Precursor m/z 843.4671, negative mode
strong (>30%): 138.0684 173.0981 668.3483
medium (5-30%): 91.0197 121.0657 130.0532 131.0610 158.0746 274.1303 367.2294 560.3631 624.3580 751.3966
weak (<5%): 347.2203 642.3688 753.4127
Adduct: [M-H]-
Neutral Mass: 844.4746
Formula: C43H65FN6O10
Fragments: 624.3580 C34H47FN5O5-, 367.2294 C21H32FO4-, 121.0657 C8H9O-
Name: Solithromycin
Smiles: CCC1OC(=O)C(C)(F)C(=O)C(C)C(OC2OC(C)CC(N(C)C)C2O)C(C)(OC)CC(C)C(=O)C(C)C2N(CCCCn3cc(-c4cccc(N)c4)nn3)C(=O)OC12C
Instrument: Orbitrap ID-X, MSn scans merged into one pseudo-MS2
Collision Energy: stepped or merged NCE 15/20/40/60
